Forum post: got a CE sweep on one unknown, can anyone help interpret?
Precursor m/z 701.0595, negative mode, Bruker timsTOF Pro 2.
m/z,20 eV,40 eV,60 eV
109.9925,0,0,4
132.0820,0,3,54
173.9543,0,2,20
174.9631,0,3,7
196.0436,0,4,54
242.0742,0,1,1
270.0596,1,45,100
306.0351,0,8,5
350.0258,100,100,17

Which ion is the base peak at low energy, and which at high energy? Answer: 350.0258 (C16H13ClNO4S-) and 270.0596 (C15H12NO2S-), respectively.
Question: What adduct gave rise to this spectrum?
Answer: [2M-H]-
Question: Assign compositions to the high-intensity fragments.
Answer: 350.0258 C16H13ClNO4S-, 270.0596 C15H12NO2S-, 196.0436 C9H10NO2S-, 132.0820 C9H10N-
Question: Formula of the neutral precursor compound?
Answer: C16H14ClNO4S
Question: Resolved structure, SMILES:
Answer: O=C(O)c1ccc(Cl)c(S(=O)(=O)Nc2ccc3c(c2)CCC3)c1
